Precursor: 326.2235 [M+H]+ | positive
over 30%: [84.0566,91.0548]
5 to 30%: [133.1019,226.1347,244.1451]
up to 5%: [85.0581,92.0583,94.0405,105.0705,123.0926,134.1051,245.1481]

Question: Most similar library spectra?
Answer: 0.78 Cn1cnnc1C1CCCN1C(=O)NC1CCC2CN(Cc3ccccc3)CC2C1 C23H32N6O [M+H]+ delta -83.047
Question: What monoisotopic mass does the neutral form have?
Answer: 325.2154
Question: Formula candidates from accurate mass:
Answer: C20H27N3O (+2.5 ppm), C19H32ClNO (-3.1 ppm), C17H31N3OS (-7.9 ppm); 16 CHNOPSFCl formulas within 10 ppm
Question: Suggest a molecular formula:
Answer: C20H27N3O
Question: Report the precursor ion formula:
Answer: C20H28N3O+
Question: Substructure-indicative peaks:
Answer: 91.0548 = benzyl/tropylium
Question: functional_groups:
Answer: amide; benzene ring; pyrazole
Question: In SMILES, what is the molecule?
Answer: CC(C)C(C(=O)Nc1ccn(C2CCCCC2)n1)c1ccccc1
Question: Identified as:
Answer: N-(1-cyclohexyl-1H-pyrazol-3-yl)-3-methyl-2-phenylbutanamide
Question: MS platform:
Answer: Bruker timsTOF Pro 2
Question: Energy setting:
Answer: 40 eV
Question: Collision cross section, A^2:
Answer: 179.7
